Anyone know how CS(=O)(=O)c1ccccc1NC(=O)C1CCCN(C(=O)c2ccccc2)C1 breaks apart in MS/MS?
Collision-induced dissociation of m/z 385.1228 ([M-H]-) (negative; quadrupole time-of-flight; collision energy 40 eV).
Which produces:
large (over 30%)	78.9866 [CH3O2S-]	146.0610 [C9H8NO-]	170.0281 [C7H8NO2S-]
medium (5 to 30%)	120.0447 [C7H6NO-]	121.0298 [C7H5O2-]	155.0049 [C6H5NO2S-]	156.0121 [C6H6NO2S-]	234.0598 [C12H12NO2S-]	246.0599 [C13H12NO2S-]	367.1126 [C20H19N2O3S-]	385.1226 [C20H21N2O4S-]
small (up to 5%)	63.9620 [O2S-]	107.0375 [C6H5NO-]	119.0504 [C8H7O-]	182.0977
CCS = 190.1
